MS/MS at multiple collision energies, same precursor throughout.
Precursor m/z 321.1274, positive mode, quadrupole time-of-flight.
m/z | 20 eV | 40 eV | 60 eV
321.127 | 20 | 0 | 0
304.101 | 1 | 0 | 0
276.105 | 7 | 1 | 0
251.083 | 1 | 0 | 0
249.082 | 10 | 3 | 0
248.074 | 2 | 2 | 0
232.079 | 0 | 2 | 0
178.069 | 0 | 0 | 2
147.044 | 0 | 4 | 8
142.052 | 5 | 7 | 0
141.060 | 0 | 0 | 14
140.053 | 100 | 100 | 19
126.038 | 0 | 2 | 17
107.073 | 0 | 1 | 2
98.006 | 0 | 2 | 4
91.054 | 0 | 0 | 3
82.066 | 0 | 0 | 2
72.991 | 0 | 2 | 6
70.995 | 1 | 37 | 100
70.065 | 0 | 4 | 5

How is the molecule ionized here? [M+H]+. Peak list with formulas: 141.060 C7H11NS+; 140.053 C7H10NS+; 126.038 C6H8NS+. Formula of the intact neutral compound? C16H20N2O3S. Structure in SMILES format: CC(Oc1ccc(OCc2csc(C(C)C)n2)cc1)C(N)=O.
